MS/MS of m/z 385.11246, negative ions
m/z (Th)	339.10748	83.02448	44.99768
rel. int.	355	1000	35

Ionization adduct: [M+HCOO]-
Write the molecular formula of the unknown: C15H15F3N4O2
Exercise: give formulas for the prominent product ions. 339.10748 C15H14F3N4O2-; 83.02448 C3H3N2O-
Losses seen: CH2O2 (formic acid from the adduct) to 339.10748
Functional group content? amide, pyridine, trifluoromethyl
Annotated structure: Cc1nc(C2(NC(=O)c3ccc(C(F)(F)F)nc3)CCCC2)no1
Instrument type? Orbitrap ID-X
Energy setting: NCE 20%
